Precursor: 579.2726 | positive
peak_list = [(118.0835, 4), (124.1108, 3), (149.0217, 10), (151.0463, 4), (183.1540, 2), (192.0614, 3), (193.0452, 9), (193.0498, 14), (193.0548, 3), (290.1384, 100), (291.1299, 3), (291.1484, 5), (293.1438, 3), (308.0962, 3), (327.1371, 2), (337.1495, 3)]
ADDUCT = [2M+H]+
NEUTRAL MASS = 289.1314
FORMULA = C16H19NO4
SMILES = O=C(O)c1cccc(C(=O)N2CCOC3CCCCC32)c1
INSTRUMENT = Bruker timsTOF Pro 2
COLLISION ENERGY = stepped 20/40/60 eV
CCS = 235.6
